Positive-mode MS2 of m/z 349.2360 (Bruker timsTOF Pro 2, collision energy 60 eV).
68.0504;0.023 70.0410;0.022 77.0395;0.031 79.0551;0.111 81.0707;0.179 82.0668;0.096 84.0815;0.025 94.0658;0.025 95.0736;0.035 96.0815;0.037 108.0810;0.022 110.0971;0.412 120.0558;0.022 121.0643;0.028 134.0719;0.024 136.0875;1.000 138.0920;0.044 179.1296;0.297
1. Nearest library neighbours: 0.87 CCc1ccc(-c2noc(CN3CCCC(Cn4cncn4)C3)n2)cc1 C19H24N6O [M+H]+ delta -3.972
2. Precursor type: [M+H]+
3. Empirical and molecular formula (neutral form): C17H28N6O2
4. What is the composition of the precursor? C17H29N6O2+
5. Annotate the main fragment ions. 179.1296 C9H15N4+, 136.0875 C7H10N3+, 110.0971 C7H12N+, 81.0707 C6H9+, 79.0551 C6H7+
6. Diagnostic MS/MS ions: 84.0815 = tetrahydropyridinium (piperidine type)
7. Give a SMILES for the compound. CC(=O)NC1CCCN(C(=O)CN2CCC(Cn3cncn3)CC2)C1
